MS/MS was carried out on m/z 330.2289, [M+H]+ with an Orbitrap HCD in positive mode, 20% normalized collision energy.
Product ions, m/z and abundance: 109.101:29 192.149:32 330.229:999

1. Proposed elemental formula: C18H27N5O
2. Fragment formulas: 192.149 C11H18N3+
3. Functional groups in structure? tertiary amine; piperazine; pyrimidine
4. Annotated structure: Cc1nc(N2CCN(Cc3coc(C)n3)CC2)cc(C(C)(C)C)n1
